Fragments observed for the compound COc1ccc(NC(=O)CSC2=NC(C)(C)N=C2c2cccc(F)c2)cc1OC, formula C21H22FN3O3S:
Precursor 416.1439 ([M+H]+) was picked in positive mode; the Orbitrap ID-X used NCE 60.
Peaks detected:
S (above 30% of base peak): [122.040 162.071 190.090 194.043]
M (5-30%): [148.056 154.086 180.028 189.082]
